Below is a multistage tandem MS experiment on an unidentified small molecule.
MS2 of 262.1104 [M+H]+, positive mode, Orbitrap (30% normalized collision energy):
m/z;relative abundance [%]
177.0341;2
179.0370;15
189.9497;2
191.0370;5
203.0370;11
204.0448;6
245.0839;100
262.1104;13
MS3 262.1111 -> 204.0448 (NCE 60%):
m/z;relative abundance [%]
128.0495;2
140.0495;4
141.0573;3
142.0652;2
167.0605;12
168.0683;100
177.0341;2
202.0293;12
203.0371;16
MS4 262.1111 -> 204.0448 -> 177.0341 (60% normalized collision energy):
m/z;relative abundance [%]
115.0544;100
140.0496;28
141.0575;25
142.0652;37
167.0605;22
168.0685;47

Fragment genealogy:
C14H17ClN3+ -(C3H8N)-> C11H9ClN2+ -(CHN)-> C10H8ClN+
Formula:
C14H16ClN3
Annotation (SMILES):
NC(CNc1ccnc2cc(Cl)ccc12)C1CC1
What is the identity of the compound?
N2-(7-chloroquinolin-4-yl)-1-cyclopropylethane-1,2-diamine
